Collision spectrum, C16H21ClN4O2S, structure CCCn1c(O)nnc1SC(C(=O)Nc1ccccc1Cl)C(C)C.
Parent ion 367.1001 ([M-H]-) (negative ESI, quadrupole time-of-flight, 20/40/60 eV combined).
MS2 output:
+++, > 30 %: [158.040 [C5H8N3OS-]]
++, 5–30 %: [71.979	72.987	115.034	157.032	367.101 [C16H20ClN4O2S-]]
+, ≤ 5 %: [251.071]
CCS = 184.0
